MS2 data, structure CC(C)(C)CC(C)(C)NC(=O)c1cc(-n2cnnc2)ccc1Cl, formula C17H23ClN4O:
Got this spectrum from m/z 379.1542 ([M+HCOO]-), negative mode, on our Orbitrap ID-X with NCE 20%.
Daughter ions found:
{44.9977, 28};{151.0060, 23};{178.0172, 2};{333.1476, 100}
